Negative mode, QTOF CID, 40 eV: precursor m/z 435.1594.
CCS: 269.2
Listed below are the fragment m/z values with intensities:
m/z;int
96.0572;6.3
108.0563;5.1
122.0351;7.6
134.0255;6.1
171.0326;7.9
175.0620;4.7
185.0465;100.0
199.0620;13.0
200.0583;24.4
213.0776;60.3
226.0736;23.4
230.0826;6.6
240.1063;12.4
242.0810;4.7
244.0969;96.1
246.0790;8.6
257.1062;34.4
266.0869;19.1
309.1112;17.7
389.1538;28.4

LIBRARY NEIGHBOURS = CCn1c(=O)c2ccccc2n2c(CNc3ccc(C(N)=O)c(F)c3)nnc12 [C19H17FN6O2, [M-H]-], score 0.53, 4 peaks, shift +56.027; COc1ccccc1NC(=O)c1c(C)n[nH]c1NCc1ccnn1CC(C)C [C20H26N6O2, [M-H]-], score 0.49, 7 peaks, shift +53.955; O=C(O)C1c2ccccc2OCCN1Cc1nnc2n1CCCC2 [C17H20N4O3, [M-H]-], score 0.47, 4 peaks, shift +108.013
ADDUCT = [M+HCOO]-
NEUTRAL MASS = 390.1616
FORMULA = C18H20F2N6O2
SMILES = COc1ccccc1NC(=O)c1c(C)n[nH]c1NCc1cnn(CC(F)F)c1
